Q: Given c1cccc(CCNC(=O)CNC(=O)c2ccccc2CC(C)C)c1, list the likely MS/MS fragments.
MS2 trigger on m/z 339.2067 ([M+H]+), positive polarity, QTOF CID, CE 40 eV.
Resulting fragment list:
# above 30% of base peak
128.062 [C10H8+] / 143.086 [C11H11+]
# 5-30%
105.070 [C8H9+] / 161.097 [C11H13O+]
# below 5%
115.055 [C9H7+] / 117.070 [C9H9+] / 127.055 [C10H7+]
CCS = 186.0
